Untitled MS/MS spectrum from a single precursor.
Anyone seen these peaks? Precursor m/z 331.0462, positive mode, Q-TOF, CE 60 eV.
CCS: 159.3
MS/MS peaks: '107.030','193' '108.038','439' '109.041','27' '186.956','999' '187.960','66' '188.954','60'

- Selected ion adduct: [M+H]+
- Neutral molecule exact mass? 330.0379
- m/z 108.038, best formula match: C7H5F+
- What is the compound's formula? C13H16BrFN2O2
- SMILES: CC1OCCN(Cc2cc(F)ccc2Br)C1C(N)=O
- Which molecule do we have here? (2R,3S)-4-[(2-bromo-5-fluorophenyl)methyl]-2-methylmorpholine-3-carboxamide
